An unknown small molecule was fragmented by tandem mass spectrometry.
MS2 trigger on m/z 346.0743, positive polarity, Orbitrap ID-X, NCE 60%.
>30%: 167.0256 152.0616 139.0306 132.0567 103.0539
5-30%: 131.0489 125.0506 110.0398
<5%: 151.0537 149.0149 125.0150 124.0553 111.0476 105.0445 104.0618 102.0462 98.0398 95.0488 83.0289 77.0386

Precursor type [M+H]+; M(neutral) = 346.0743 - 1.0073 = 345.0670 Da.
5 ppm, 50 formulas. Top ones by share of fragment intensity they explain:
C15H9F2N5O3 -0.9 ppm, 100%
C11H13F5N3O2P +1.4 ppm, 100%
C10H10ClF2N9O +1.5 ppm, 100%
C17H13ClFN3O2 -2.9 ppm, 100%
Explained-intensity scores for C17H13ClFN3O2 and C15H9F2N5O3 are indistinguishable; the molecular formula is C17H13ClFN3O2 (-2.9 ppm, RDBE 12).
Sub-formulas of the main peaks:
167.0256 C9H8ClO+, loss of C8H6FN3O
152.0616 C7H7FN3+, loss of C10H7ClO2
139.0306 C8H8Cl+, loss of C9H6FN3O2
131.0489 C9H7O+, loss of C8H7ClFN3O
103.0539 C8H7+, loss of C9H7ClFN3O2
With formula C17H13ClFN3O2, the structure that explains the spectrum is O=C(Nc1n[nH]c2ccc(F)cc12)C1CCOc2ccc(Cl)cc21.
